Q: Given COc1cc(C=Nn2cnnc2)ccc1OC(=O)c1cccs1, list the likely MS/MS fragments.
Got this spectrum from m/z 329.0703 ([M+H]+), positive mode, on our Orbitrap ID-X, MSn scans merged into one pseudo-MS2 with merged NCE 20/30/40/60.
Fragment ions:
m/z: 70.0396 | I: 49
m/z: 82.9949 | I: 15
m/z: 110.9897 | I: 100
m/z: 134.0184 | I: 4
m/z: 162.0132 | I: 2
m/z: 205.0318 | I: 3
m/z: 218.0033 | I: 6
m/z: 260.0377 | I: 47
m/z: 261.0329 | I: 2
m/z: 329.0702 | I: 6
